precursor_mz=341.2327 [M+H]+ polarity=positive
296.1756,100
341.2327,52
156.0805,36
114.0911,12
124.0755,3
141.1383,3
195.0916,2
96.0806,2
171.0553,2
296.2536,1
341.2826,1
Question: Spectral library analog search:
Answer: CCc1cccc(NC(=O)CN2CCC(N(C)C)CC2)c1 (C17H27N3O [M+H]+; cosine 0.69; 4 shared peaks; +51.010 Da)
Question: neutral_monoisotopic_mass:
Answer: 340.2263
Question: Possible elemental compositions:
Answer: C15H28F4N4 (+1.2 ppm), C20H28N4O (-2.6 ppm), C12H30ClFN8 (-3.5 ppm), C14H33ClN4O3 (+3.8 ppm); 12 CHNOPSFCl formulas within 5 ppm
Question: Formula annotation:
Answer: C20H28N4O
Question: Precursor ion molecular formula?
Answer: C20H29N4O+
Question: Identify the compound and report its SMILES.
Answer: CN(C)C1CCCN(CC(=O)NCCc2cccc3cccnc23)C1
Question: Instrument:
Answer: Orbitrap ID-X
Question: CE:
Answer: 20% (normalized)
